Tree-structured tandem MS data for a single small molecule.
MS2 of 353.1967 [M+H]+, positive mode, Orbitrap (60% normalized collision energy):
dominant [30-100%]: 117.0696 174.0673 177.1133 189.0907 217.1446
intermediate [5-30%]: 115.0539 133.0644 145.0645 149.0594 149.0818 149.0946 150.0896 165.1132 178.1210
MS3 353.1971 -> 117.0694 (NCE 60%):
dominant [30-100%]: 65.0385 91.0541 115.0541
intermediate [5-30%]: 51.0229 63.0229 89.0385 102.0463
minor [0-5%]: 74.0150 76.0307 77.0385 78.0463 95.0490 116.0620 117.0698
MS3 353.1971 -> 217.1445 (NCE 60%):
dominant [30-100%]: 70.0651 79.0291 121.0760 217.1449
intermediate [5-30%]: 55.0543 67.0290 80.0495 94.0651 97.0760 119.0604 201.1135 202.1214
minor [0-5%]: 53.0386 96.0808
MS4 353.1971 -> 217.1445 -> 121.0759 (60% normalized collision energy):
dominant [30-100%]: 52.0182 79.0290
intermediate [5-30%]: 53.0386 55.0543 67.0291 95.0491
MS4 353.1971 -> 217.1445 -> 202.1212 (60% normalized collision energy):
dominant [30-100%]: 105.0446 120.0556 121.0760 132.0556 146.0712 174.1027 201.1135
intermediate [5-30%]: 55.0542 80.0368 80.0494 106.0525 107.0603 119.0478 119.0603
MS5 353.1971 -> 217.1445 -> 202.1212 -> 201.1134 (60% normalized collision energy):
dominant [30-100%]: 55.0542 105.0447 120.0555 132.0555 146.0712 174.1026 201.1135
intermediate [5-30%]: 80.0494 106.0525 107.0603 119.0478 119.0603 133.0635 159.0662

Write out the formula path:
C20H25N4O2+ -(C11H16N4O2)-> C9H9+
C20H25N4O2+ -(C8H8O2)-> C12H17N4+ -(CH3)-> C11H14N4+ -(H)-> C11H13N4+
- Molecular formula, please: C20H24N4O2
- SMILES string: c1nc(N2CCCC2)cc(N2CCCC2c2ccc3c(c2)OCCO3)n1
